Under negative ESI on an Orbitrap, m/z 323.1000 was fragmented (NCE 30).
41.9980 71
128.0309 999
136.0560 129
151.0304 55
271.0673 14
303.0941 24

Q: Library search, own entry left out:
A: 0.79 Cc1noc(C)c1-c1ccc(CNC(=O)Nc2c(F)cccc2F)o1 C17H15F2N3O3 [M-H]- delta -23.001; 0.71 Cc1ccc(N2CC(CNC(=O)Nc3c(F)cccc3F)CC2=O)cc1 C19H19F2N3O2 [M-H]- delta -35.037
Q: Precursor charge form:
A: [M-H]-
Q: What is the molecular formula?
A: C16H15F3N2O2
Q: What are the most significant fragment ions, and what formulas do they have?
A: 136.0560 C8H7FN-, 128.0309 C6H4F2N-, 41.9980 CNO-
Q: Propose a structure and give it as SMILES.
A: c1(F)cccc(C(CNC(=O)Nc2c(F)cccc2F)OC)c1
